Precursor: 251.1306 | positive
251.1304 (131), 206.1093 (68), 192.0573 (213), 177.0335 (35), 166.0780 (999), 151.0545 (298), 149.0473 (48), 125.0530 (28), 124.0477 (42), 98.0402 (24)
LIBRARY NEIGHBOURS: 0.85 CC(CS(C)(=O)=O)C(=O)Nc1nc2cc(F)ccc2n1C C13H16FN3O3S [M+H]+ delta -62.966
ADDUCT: [M+H]+
NEUTRAL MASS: 250.1230
CANDIDATE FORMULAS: C12H15FN4O (+1.3 ppm), C14H19ClN2 (-1.4 ppm), C9H16F2N4O2 (-3.2 ppm); 13 CHNOPSFCl formulas within 10 ppm
FORMULA: C12H15FN4O
FRAGMENTS: 206.1093 C11H13FN3+, 192.0573 C9H7FN3O+, 177.0335 C8H4FN3O+, 166.0780 C8H9FN3+
NEUTRAL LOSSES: CH3NO (formamide (or NH3 + CO)) to 206.1093
SMILES: CCC(N)C(=O)Nc1nc2cc(F)ccc2n1C
NAME: (2S)-2-amino-N-(5-fluoro-1-methyl-1H-1,3-benzodiazol-2-yl)butanamide
INSTRUMENT: Bruker timsTOF Pro 2
COLLISION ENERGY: stepped 20/40/60 eV
CCS: 155.0
